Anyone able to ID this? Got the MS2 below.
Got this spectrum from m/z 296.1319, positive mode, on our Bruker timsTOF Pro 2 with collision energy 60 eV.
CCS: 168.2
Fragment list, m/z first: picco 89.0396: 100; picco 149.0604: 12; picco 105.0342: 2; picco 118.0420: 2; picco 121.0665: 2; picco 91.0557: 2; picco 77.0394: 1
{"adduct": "[M+H]+", "formula": "C15H21NO3S", "smiles": "COCc1ccc(C(=O)N2CCC(C)S(=O)CC2)cc1"}
